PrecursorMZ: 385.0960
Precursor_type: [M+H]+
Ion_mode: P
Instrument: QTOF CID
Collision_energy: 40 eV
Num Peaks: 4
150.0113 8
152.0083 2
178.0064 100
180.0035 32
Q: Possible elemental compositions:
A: C20H17ClN2O4 (+2.7 ppm), C16H23Cl2FO5 (-5.0 ppm), C15H14F6N2O3 (-5.6 ppm), C17H27Cl2FS2 (-7.3 ppm), C13H19F6O4P (-9.9 ppm); 179 CHNOPSFCl formulas within 10 ppm
Q: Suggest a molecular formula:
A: C20H17ClN2O4
Q: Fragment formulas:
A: 178.0064 C9H5ClNO+, 150.0113 C8H5ClN+
Q: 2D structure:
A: Cc1onc(-c2ccccc2Cl)c1C(=O)NCC1COc2ccccc2O1
Q: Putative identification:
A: 3-(2-chlorophenyl)-N-[(2,3-dihydro-1,4-benzodioxin-2-yl)methyl]-5-methyl-1,2-oxazole-4-carboxamide
